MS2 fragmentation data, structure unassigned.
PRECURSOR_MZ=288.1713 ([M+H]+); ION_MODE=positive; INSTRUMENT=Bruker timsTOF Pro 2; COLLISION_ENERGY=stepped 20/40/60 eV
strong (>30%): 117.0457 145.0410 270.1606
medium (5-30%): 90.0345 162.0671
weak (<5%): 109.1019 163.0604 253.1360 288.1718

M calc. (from [M+H]+): 288.1713 - 1.0073 = 287.1640 Da
14 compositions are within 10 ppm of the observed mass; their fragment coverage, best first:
C16H21N3O2 +2.3 ppm, 98%
C14H26NO3P -3.5 ppm, 94%
C15H26ClNO2 -4.1 ppm, 93%
Top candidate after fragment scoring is C16H21N3O2 at +2.3 ppm with RDBE 8.
Assigned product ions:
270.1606 C16H20N3O+, loss of water (H2O)
162.0671 C8H8N3O+, loss of C8H14O
145.0410 C8H5N2O+, loss of C8H17NO
117.0457 C7H5N2+, loss of C9H17NO2
These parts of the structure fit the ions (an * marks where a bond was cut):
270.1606 *C1(CNC(=O)c2cc3cccnc3[nH]2)CCC(C)CC1
162.0671 *NC(=O)c1cc2cccnc2[nH]1
145.0410 *C(=O)c1cc2cccnc2[nH]1
117.0457 *c1cc2cccnc2[nH]1
Candidate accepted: CC1CCC(O)(CNC(=O)c2cc3cccnc3[nH]2)CC1, C16H21N3O2.
Exact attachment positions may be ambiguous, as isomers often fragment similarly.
